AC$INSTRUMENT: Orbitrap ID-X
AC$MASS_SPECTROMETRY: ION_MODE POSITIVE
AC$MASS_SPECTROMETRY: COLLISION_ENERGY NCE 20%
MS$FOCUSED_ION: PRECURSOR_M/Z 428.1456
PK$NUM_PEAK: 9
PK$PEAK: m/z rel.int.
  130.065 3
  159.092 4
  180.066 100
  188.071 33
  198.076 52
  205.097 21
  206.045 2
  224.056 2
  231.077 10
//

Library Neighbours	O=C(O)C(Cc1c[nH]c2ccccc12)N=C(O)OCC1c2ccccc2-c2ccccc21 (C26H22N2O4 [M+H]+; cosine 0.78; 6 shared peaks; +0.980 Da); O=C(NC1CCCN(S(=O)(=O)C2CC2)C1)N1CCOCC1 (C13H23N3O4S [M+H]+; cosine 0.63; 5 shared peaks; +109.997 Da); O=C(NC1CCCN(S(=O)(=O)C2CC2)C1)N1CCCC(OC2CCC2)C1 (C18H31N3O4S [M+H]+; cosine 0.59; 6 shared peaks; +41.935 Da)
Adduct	[M+H]+
Candidate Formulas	C15H26ClF4NO6 (-0.4 ppm), C21H21N3O7 (+0.9 ppm), C20H19F2N7S (-1.8 ppm), C16H23Cl2N9O (-4.5 ppm); 97 CHNOPSFCl formulas within 5 ppm
Formula	C21H21N3O7
Fragments	231.077 C12H11N2O3+; 205.097 C11H13N2O2+; 198.076 C9H12NO4+; 188.071 C11H10NO2+; 180.066 C9H10NO3+
Smiles	COc1cc(NC(=O)NC(Cc2c[nH]c3ccccc23)C(=O)O)c(C(=O)O)cc1OC
